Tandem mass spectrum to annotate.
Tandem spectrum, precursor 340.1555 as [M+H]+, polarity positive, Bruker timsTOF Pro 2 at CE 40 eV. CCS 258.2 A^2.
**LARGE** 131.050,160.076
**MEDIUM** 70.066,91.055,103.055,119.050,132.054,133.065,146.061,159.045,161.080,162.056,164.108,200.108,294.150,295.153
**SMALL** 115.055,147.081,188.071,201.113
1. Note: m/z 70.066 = C4H8N+
2. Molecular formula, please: C20H21NO4
3. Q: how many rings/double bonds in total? 11
4. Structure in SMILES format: O=C(O)c1ccccc1CCC(=O)N1CCC(Oc2ccccc2)C1
5. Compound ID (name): 2-{3-oxo-3-[(3R)-3-phenoxypyrrolidin-1-yl]propyl}benzoic acid
